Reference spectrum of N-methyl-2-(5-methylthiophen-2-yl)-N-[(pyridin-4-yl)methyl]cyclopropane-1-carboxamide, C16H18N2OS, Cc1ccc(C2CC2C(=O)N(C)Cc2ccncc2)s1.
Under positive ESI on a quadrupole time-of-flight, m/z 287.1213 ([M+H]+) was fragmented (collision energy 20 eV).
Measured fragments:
121.0765 0.03,
123.0920 0.08,
137.0425 0.28,
165.0372 0.18,
189.1027 0.05,
194.0639 0.11,
202.0692 0.03,
287.1217 1.00
